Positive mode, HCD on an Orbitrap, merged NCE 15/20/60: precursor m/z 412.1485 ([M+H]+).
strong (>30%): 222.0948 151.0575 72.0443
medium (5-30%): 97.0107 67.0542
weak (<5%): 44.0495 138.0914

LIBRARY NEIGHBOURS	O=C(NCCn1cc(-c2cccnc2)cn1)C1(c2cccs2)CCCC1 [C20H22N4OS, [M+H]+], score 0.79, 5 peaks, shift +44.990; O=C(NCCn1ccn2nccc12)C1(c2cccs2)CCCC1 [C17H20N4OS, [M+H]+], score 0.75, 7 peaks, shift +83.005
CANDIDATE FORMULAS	C22H22FN3O2S (-1.1 ppm), C14H30Cl2F2N3O2P (-2.1 ppm), C13H22F5N3O6 (-4.0 ppm), C12H23FN7O6P (-4.7 ppm), C14H29ClF3N3OS2 (+4.8 ppm); 74 CHNOPSFCl formulas within 5 ppm
FORMULA	C22H22FN3O2S
FRAGMENTS	222.0948 C12H16NOS+; 151.0575 C9H11S+; 97.0107 C5H5S+; 72.0443 C3H6NO+; 67.0542 C5H7+
GROUPS	amide, benzene ring, thiophene, aryl fluoride
SMILES	O=C(NCCOc1ccc(-c2ccc(F)cc2)nn1)C1(c2cccs2)CCCC1
